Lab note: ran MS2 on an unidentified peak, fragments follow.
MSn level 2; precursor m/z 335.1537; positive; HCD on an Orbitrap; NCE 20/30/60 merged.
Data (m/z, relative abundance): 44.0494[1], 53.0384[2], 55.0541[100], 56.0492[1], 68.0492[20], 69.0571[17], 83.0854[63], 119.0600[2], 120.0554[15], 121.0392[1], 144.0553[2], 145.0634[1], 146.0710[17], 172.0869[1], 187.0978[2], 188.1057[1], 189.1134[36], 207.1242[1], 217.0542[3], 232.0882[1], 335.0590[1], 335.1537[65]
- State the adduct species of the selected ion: [M+H]+
- Annotate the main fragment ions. 217.0542 C10H9N4S+; 189.1134 C10H13N4+; 146.0710 C8H8N3+; 120.0554 C6H6N3+; 83.0854 C6H11+; 69.0571 C4H7N+; 68.0492 C4H6N+; 55.0541 C4H7+
- Ion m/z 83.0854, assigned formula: C6H11+
- What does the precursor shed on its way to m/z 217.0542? C6H14O2
- What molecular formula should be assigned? C16H22N4O2S
- how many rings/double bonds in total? 8
- Functional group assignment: aniline nitrogen; nitrile; sulfonamide; pyridine; piperazine
- What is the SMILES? N#Cc1ccnc(N2CCN(S(=O)(=O)CC3CCCC3)CC2)c1
